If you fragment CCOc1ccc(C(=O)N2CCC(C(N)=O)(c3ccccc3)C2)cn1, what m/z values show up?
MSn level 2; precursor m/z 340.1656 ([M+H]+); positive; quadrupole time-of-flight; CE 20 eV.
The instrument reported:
122.025[124] "C6H4NO2+", 146.097[46] "C10H12N+", 150.055[666] "C8H8NO2+", 189.104[30] "C11H13N2O+", 267.113[68] "C16H15N2O2+", 295.145[307] "C18H19N2O2+", 312.133[49] "C17H18N3O3+", 340.167[999] "C19H22N3O3+"
CCS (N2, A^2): 183.8
